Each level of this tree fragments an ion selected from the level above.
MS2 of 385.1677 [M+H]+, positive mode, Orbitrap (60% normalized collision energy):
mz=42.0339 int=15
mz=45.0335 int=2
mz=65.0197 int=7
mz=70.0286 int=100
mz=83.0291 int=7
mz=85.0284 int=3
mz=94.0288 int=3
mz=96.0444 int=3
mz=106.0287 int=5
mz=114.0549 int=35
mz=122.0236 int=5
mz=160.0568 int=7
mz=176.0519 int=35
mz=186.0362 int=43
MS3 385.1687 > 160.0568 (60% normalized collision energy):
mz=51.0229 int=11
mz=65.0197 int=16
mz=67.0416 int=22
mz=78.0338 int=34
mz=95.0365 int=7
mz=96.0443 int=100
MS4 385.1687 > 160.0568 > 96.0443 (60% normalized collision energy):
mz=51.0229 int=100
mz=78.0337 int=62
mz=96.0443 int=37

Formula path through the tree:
C17H23F2N4O4+ -(C10H15N3O3)-> C7H8F2NO+ -(C2H2F2)-> C5H6NO+
Best-fit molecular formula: C17H22F2N4O4. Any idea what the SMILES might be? O=C(c1ccnc(OCC(F)F)c1)N1CCN(C(=O)N2CCOCC2)CC1.
